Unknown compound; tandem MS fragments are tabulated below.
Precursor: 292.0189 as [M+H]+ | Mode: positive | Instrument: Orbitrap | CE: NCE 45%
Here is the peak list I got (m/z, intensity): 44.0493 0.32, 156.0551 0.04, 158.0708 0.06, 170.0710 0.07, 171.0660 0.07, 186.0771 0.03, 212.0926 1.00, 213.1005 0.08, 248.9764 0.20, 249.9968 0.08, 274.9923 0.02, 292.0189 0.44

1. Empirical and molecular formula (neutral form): C11H10BrN5
2. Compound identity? brimonidine
3. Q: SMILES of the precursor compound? C1(Nc2ccc3nccnc3c2Br)=NCCN1
